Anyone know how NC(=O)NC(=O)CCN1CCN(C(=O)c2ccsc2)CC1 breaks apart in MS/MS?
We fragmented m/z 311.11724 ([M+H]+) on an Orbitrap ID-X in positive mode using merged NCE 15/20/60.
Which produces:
110.98962 100 C5H3OS+
154.03196 3 C7H8NOS+
209.07461 35 C10H13N2OS+
294.09096 60 C13H16N3O3S+
